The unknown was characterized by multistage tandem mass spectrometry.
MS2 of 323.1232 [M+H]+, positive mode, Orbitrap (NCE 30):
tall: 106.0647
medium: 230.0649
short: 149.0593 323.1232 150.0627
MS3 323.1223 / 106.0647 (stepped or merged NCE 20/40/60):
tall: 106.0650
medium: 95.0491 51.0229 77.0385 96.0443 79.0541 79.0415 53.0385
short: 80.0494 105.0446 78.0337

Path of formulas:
C14H14F3N6+, minus C7H6F3N5 gives C7H8N+
{"formula": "C14H13F3N6", "smiles": "FC(F)(F)c1nnc2ccc(N(C)CCc3ccncc3)nn12"}
